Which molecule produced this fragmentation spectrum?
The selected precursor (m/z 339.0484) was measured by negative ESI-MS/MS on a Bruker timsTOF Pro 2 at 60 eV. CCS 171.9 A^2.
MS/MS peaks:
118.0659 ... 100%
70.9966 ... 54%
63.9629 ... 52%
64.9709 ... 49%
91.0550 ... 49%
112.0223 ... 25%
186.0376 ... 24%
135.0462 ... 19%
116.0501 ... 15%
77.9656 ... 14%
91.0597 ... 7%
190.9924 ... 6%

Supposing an [M-H]- ion, M works out to 339.0484 + 1.0073 = 340.0557 Da.
120 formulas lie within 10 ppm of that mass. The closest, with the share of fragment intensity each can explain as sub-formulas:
C13H14FN4O2PS -0.7 ppm, 100%
C12H10F2N6O2S +0.8 ppm, 98%
C14H16N2O4S2 +1.6 ppm, 100%
C11H17FN2O5S2 -1.8 ppm, 93%
C9H11F3N6O3S -2.6 ppm, 98%
Equal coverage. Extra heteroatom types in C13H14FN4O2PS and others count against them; C14H16N2O4S2 stands (+1.6 ppm, RDBE 8).
Proposed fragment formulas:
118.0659 C8H8N-, loss of C6H7NO4S2
112.0223 C5H6NS-, loss of C9H9NO4S
91.0550 C7H7-, loss of C7H8N2O4S2
64.9709 HO2S-, loss of C14H14N2O2S
63.9629 O2S-, loss of C14H15N2O2S
Each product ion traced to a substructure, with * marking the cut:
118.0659 *NCCc1ccc(*)cc1
112.0223 *c1sc(C)nc1C
91.0550 *Cc1ccc(*)cc1
Taken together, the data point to Cc1nc(C)c(S(=O)(=O)NCCc2ccc(C(=O)O)cc2)s1 (C14H16N2O4S2).
